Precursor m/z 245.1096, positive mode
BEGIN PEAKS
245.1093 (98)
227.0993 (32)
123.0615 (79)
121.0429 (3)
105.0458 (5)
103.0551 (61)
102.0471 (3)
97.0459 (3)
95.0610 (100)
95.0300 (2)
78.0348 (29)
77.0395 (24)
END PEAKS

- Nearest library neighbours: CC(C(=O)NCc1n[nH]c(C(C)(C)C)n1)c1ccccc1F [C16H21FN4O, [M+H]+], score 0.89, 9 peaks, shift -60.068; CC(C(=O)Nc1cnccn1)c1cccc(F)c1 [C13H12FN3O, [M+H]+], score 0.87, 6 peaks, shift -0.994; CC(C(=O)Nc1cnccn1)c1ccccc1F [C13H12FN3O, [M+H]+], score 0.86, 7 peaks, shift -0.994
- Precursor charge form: [M+H]+
- Anyone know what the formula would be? C14H13FN2O
- Interpreted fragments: 227.0993 C14H12FN2+, 123.0615 C8H8F+
- Which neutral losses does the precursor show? H2O (water) to 227.0993
- What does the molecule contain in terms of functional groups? amide, benzene ring, pyridine, aryl fluoride
- Annotation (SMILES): CC(C(=O)Nc1ccccn1)c1cccc(F)c1
- Instrument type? Bruker timsTOF Pro 2
- Energy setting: stepped 20/40/60 eV
